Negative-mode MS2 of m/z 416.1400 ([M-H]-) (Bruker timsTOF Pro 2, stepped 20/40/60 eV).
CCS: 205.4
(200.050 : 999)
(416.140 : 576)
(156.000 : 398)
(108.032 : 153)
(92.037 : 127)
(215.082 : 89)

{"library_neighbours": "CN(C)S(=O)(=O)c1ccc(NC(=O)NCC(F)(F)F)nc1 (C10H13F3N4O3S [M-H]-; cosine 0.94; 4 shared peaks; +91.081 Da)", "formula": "C19H23N5O4S", "fragments": "215.082 C12H11N2O2-; 200.050 C7H10N3O2S-", "smiles": "CN(C)S(=O)(=O)c1ccc(NC(=O)N2CCNC(=O)CC2c2ccccc2)nc1"}
